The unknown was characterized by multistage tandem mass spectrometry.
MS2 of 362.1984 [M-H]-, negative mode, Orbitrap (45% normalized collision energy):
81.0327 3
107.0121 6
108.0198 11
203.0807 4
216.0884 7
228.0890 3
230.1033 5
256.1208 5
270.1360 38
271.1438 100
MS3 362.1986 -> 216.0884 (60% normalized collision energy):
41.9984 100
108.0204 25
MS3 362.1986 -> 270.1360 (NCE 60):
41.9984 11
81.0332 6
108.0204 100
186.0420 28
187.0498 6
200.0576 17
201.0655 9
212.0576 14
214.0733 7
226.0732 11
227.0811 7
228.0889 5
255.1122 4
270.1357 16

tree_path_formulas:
C21H24N5O- -(C11H14)-> C10H10N5O-
C21H24N5O- -(C7H8)-> C14H16N5O-
Elemental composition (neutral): C21H25N5O
Best-matching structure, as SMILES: Cn1cc(C(=O)Nc2cnn(Cc3ccccc3)c2)c(C2CCCCC2)n1
